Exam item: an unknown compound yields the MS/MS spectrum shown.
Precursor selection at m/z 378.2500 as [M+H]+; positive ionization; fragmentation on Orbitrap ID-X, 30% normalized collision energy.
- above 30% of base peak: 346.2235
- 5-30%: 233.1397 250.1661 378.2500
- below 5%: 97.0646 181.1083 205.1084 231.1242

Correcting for [M+H]+, the parent compound comes out at 378.2500 - 1.0073 = 377.2427 Da.
With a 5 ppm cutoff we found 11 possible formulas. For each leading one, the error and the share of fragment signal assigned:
C19H31N5O3 +0.1 ppm, 100%
C19H39NO2S2 +1.3 ppm, 100%
C14H32ClN9O +2.4 ppm, 77%
C13H32N9O2P +2.8 ppm, 79%
C18H35NO7 +3.6 ppm, 83%
Result: C19H31N5O3 (+0.1 ppm, RDBE 7). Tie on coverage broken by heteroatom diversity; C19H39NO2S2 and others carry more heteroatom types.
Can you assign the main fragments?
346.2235 C18H28N5O2+, loss of methanol (CH4O)
250.1661 C12H20N5O+, loss of C7H12O2
233.1397 C12H17N4O+, loss of C7H15NO2
205.1084 C10H13N4O+, loss of C9H19NO2
Candidate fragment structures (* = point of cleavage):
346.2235 *C1(CNC2CCN(c3nc(C(=O)NC)nc(C)c3C)C2)CCOCC1
250.1661 *NC1CCN(c2nc(C(=O)NC)nc(C)c2C)C1
233.1397 *C1CCN(c2nc(C(=O)NC)nc(C)c2C)C1
In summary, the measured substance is CNC(=O)c1nc(C)c(C)c(N2CCC(NCC3(OC)CCOCC3)C2)n1, of composition C19H31N5O3.
